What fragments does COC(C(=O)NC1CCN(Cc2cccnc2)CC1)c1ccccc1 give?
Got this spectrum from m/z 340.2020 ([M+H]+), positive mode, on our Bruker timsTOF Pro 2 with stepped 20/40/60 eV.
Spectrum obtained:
80.0503 [4] C5H6N+
82.0659 [59] C5H8N+
91.0549 [6] C7H7+
92.0502 [100] C6H6N+
94.0659 [37] C6H8N+
106.0658 [7] C7H8N+
121.0654 [13] C8H9O+
147.0925 [12] C9H11N2+
173.1079 [59] C11H13N2+
175.1235 [25] C11H15N2+
247.1448 [4] C14H19N2O2+
308.1764 [10] C19H22N3O+
340.2029 [95] C20H26N3O2+
CCS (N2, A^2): 180.8
